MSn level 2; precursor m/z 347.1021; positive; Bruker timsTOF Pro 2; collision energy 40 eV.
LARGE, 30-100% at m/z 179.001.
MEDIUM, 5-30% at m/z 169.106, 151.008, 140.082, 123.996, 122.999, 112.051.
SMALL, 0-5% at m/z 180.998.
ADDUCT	[M+H]+
NEUTRAL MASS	346.0945
PRECURSOR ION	C15H16ClN6O2+
FRAGMENTS	179.001 C8H4ClN2O+; 140.082 C6H10N3O+; 112.051 C4H6N3O+
FORMULA	C15H15ClN6O2
RDBE	11
GROUPS	amide; benzene ring; piperidine; pyrazole; aryl chloride
SMILES	O=C(c1n[nH]c2ccc(Cl)cc12)N1CCCC(c2nc(=O)[nH][nH]2)C1
